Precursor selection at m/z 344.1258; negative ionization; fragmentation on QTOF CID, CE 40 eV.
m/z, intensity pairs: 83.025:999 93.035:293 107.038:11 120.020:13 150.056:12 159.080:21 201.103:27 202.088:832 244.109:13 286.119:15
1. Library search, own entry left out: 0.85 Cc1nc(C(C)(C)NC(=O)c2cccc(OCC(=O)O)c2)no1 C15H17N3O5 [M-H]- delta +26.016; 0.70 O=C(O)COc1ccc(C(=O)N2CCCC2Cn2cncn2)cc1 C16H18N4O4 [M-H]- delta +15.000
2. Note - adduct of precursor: [M-H]-
3. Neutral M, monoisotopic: 345.1325
4. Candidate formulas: C14H20FN3O6 (-1.6 ppm), C17H19N3O5 (+1.8 ppm), C18H15N7O (-2.1 ppm), C12H20ClN7O3 (+4.2 ppm); 64 CHNOPSFCl formulas within 10 ppm
5. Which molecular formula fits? C17H19N3O5
6. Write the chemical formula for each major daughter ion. 202.088 C12H12NO2-; 93.035 C6H5O-; 83.025 C3H3N2O-
7. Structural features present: carboxylic acid, amide, benzene ring
8. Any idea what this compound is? 2-(4-{[1-(5-methyl-1,2,4-oxadiazol-3-yl)cyclopentyl]carbamoyl}phenoxy)acetic acid
9. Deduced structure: Cc1nc(C2(NC(=O)c3ccc(OCC(=O)O)cc3)CCCC2)no1
